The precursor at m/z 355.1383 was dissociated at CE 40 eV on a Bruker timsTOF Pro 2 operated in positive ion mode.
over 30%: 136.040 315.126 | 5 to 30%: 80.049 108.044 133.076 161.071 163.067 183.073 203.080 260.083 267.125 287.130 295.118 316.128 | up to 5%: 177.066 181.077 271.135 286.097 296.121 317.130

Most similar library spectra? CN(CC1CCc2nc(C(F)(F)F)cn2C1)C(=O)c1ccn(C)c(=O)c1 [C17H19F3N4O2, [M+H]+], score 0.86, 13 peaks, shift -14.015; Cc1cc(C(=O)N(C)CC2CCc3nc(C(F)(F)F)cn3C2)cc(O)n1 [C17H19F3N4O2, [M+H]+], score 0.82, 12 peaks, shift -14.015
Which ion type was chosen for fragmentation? [M+H]+
Exact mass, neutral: 354.1304
Which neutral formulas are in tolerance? C10H23Cl2F3N6 (-0.9 ppm), C16H17F3N4O2 (+1.9 ppm), C18H26O3S2 (-3.7 ppm), C13H26N2O5S2 (+7.7 ppm); 83 CHNOPSFCl formulas within 10 ppm
Elemental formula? C16H17F3N4O2
Major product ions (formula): 315.126 C16H16FN4O2+; 295.118 C16H15N4O2+; 203.080 C9H10F3N2+; 183.073 C9H9F2N2+; 163.067 C9H8FN2+; 161.071 C9H9N2O+; 136.040 C7H6NO2+; 108.044 C6H6NO+
Which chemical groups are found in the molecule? amide, pyridine, imidazole, trifluoromethyl
Tentative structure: Cn1ccc(C(=O)NCC2CCc3nc(C(F)(F)F)cn3C2)cc1=O
